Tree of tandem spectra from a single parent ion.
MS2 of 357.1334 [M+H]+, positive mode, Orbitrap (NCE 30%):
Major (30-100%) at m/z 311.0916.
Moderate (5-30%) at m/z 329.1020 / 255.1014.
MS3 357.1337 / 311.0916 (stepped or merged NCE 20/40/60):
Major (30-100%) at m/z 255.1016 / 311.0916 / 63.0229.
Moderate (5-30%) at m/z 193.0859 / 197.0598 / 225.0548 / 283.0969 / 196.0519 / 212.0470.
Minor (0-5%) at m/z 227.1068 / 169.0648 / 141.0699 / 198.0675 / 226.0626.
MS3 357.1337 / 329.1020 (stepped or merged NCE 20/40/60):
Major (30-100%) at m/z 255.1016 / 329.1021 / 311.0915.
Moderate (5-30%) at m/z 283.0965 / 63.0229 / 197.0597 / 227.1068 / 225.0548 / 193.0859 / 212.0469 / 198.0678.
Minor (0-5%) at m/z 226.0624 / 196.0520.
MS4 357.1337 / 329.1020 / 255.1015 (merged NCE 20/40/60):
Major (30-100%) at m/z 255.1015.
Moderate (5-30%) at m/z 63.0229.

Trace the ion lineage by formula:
C20H21O6+, minus C2H6O gives C18H15O5+
C20H21O6+, minus C2H4 gives C18H17O6+, minus C2H2O3 gives C16H15O3+
formula	C20H20O6
smiles	CCCc1cc2c(=O)c(-c3ccc(C(=O)OCC)o3)coc2cc1OC
